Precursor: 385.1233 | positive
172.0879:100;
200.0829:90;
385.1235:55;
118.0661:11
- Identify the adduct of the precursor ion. [M+H]+
- Identify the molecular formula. C20H18ClFN4O
- Structure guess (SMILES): Cn1c(CC(=O)N2CCCc3cc(Cl)cc(F)c32)nnc1-c1ccccc1
- MS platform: Bruker timsTOF Pro 2
- Which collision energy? 40 eV
- CCS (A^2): 193.8
